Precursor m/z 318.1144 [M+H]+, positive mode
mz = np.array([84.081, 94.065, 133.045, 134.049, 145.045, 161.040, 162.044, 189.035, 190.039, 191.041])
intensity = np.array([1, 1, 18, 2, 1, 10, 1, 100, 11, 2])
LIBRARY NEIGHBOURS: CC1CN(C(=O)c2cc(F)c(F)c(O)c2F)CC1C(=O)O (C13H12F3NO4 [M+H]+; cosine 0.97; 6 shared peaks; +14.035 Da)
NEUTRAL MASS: 317.1063
FORMULA: C17H16FNO4
SMILES: O=C(O)C1CCCN(C(=O)c2occc2-c2ccc(F)cc2)C1
INSTRUMENT: Bruker timsTOF Pro 2
COLLISION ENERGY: 40 eV
CCS: 168.6
